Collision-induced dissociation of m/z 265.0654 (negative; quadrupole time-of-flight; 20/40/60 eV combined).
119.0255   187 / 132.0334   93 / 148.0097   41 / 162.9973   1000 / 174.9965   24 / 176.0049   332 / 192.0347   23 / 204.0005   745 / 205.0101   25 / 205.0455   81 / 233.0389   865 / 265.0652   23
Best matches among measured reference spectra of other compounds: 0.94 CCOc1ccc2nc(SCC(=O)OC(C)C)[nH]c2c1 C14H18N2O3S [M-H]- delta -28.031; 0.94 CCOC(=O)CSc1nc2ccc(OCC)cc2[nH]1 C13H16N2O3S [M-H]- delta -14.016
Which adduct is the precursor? [M-H]-
What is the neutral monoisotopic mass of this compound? 266.0725
MolecularFormula: C12H14N2O3S
What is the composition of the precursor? C12H13N2O3S-
Structure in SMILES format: CCOc1ccc2[nH]c(SCC(=O)OC)nc2c1
What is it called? methyl 2-[(5-ethoxy-1H-1,3-benzodiazol-2-yl)sulfanyl]acetate
